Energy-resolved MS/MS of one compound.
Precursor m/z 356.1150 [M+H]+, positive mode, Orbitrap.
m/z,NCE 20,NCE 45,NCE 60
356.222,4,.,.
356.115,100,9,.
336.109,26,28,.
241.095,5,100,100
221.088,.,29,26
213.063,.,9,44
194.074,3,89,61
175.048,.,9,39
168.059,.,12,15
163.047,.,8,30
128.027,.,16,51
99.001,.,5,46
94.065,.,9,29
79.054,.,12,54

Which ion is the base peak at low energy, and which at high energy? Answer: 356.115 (C15H17F3N5S+) and 241.095 (C12H12F3N2+), respectively.
Fragmentation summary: 336.109 C15H16F2N5S+; 241.095 C12H12F3N2+; 221.088 C12H11F2N2+; 213.063 C10H8F3N2+; 194.074 C9H12N3S+; 175.048 C7H6F3N2+; 168.059 C7H10N3S+; 163.047 C6H6F3N2+
MolecularFormula: C15H16F3N5S
2D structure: C1CC2CN(c3ccc(C(F)(F)F)cn3)CC2N1c1nnc(C)s1
Substance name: 2-[1-(5-methyl-1,3,4-thiadiazol-2-yl)-octahydropyrrolo[2,3-c]pyrrol-5-yl]-5-(trifluoromethyl)pyridine
